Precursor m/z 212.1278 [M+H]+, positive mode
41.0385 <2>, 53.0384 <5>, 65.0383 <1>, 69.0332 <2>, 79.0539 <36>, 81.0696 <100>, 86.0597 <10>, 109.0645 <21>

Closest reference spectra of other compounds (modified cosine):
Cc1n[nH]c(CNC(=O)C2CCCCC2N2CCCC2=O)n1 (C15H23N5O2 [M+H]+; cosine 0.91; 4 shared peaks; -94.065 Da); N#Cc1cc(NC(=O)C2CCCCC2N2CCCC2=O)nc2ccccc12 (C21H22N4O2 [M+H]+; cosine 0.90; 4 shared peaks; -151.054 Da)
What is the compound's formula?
C11H17NO3
Putative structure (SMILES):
O=C(O)C1CCCCC1N1CCCC1=O
Instrument:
Orbitrap ID-X
Which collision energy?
NCE 60%
